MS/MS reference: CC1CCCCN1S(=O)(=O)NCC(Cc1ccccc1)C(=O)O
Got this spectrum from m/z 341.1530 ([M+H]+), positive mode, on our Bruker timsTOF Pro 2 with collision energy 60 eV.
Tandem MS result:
* 70.066,11
* 79.054,6
* 81.070,14
* 84.081,12
* 91.055,15
* 93.996,7
* 96.081,9
* 98.097,100
* 105.070,9
* 115.055,20
* 117.070,24
* 133.065,9
Ion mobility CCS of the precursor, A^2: 169.4
